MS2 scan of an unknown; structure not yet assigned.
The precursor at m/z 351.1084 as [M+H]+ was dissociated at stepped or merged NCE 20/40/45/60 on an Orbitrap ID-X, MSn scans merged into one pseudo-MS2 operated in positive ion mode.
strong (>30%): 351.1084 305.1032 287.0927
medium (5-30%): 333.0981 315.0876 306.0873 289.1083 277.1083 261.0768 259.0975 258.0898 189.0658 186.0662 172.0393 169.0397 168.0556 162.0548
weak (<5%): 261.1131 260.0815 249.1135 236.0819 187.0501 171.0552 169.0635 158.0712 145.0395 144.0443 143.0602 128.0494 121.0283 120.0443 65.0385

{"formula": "C18H14N4O4", "smiles": "O=C(O)c1cccc(Nc2ccnc(Nc3ccccc3C(=O)O)n2)c1"}
